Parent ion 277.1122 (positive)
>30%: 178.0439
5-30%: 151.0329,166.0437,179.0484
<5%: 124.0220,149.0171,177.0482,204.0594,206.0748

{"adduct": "[M+H]+", "candidate_formulas": "C8H19F2N2O4P (-0.5 ppm), C13H16N4OS (+1.6 ppm), C8H16F4N4S (+6.3 ppm), C15H17ClN2O (+7.2 ppm); 24 CHNOPSFCl formulas within 10 ppm", "formula": "C13H16N4OS", "name": "N-ethyl-1-{7-methylthieno[3,2-d]pyrimidin-4-yl}azetidine-3-carboxamide", "smiles": "c1sc2c(N3CC(C(=O)NCC)C3)ncnc2c1C", "instrument": "Bruker timsTOF Pro 2", "collision_energy": "40 eV", "ccs": "165.1"}
